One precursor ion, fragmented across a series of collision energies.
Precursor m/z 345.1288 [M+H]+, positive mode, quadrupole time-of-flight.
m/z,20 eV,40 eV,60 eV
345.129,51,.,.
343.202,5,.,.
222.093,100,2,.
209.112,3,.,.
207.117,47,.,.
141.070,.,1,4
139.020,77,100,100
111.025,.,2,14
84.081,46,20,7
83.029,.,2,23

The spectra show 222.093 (C12H13FNO2+) as the strongest signal at low energy, with 139.020 (C7H4FO2+) taking its place at high energy.
fragments	222.093 C12H13FNO2+; 207.117 C8H19N2O2S+; 139.020 C7H4FO2+; 111.025 C6H4FO+; 84.081 C5H10N+; 83.029 C5H4F+
formula	C15H21FN2O4S
smiles	CCS(=O)(=O)N(C)C1CCN(C(=O)c2ccc(O)cc2F)CC1
